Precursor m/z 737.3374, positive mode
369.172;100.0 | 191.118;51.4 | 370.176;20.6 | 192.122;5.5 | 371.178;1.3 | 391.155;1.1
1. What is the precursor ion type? [2M+H]+
2. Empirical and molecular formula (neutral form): C20H21FN4O2
3. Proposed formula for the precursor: C40H43F2N8O4+
4. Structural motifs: amide; aniline nitrogen; benzene ring; aryl fluoride
5. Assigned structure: CNC(=O)Cc1ccc(NC(C)c2nc(-c3ccc(C)c(F)c3)no2)cc1
6. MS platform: Bruker timsTOF Pro 2
7. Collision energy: 20 eV
8. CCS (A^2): 260.2
